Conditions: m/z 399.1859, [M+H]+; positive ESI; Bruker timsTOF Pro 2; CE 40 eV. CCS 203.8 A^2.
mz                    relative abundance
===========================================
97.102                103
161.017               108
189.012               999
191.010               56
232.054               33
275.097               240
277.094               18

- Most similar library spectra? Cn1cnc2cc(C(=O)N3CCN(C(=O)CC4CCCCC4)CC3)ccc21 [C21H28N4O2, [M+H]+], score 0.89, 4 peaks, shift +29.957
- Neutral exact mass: 398.1776
- Candidate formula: C21H26N4O2S
- What's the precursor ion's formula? C21H27N4O2S+
- Structure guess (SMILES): O=C(CC1CCCCC1)N1CCN(C(=O)c2cnc(-c3ccccn3)s2)CC1
